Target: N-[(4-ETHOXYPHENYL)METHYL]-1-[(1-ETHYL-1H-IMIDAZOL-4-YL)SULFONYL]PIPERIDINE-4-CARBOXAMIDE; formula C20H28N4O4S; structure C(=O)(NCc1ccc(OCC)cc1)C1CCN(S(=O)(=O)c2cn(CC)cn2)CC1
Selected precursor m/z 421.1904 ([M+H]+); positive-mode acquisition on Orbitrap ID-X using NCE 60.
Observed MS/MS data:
107.0487 ... 100; 135.0800 ... 20; 171.0018 ... 6; 172.0055 ... 2; 177.0324 ... 3; 188.0486 ... 2
